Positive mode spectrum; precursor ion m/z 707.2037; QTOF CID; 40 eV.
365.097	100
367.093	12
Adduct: [2M+Na]+
Formula: C15H22N2O3S2
